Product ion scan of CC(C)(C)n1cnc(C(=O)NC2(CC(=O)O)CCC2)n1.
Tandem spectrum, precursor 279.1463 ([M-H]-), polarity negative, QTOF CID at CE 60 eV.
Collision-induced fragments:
66.011 | 337 C2N3-
67.018 | 31 C4H3O-
68.025 | 107 C2H2N3-
108.057 | 112 C5H6N3-
124.088 | 999 C6H10N3-
CCS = 176.6
